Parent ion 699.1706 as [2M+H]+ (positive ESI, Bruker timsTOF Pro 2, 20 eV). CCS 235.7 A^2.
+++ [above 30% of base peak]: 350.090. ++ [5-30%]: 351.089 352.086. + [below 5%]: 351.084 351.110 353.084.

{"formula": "C12H14F3N5O2S", "rdbe": "7"}
